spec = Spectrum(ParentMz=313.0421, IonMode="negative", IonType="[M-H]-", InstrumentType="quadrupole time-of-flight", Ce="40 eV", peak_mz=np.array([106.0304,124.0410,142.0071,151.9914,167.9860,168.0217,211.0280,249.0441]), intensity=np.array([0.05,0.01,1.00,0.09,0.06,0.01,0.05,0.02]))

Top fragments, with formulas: 211.0280 C9H8ClN2O2-, 167.9860 C7H3ClNO2-, 151.9914 C7H3ClNO-, 142.0071 C6H5ClNO-, 106.0304 C6H4NO-
What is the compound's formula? C13H15ClN2O3S
Structure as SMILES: CCC(=O)N1CSCC1C(=O)Nc1cc(Cl)ccc1O
